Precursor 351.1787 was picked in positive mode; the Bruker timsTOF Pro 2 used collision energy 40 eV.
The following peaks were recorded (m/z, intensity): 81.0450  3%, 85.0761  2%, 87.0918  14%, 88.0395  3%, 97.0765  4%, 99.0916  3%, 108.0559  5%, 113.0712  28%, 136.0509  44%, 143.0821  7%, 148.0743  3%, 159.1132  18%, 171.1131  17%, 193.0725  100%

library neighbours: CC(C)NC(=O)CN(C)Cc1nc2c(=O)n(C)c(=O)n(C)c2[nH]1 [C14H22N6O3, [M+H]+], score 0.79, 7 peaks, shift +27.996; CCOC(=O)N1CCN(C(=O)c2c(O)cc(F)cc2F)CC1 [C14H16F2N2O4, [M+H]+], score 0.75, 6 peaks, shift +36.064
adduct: [M+H]+
neutral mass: 350.1703
candidate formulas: C9H24F2N6O6 (-3.2 ppm), C15H22N6O4 (+3.3 ppm), C20H30OS2 (-6.8 ppm), C11H24FN8O2P (-8.5 ppm), C16H31O4PS (+9.6 ppm); 49 CHNOPSFCl formulas within 10 ppm
formula: C15H22N6O4
fragments: 193.0725 C8H9N4O2+; 171.1131 C8H15N2O2+; 159.1132 C7H15N2O2+; 113.0712 C5H9N2O+; 87.0918 C4H11N2+
smiles: C(c1nc2c([nH]1)c(=O)n(C)c(=O)n2C)N1CCN(C(=O)OCC)CC1
